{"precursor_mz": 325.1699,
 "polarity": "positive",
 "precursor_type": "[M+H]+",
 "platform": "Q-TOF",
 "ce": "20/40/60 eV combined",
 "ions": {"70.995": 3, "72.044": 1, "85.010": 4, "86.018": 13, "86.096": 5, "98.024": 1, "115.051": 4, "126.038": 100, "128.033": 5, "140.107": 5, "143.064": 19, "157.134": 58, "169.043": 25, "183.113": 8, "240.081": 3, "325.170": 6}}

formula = C15H24N4O2S
smiles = Cc1nc(CNC(=O)NCCC(=O)NC2CCCC2)sc1C
